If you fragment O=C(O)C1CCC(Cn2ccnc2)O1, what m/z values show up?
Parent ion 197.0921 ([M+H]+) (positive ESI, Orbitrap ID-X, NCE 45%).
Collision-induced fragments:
Ion m/z | I
197.0919 | 10
133.0756 | 3
101.0594 | 14
95.0600 | 2
92.0491 | 3
86.0032 | 6
83.0488 | 77
73.0644 | 3
69.0444 | 100
67.0539 | 2
59.0489 | 10
57.0332 | 8
55.0540 | 79
43.0177 | 18
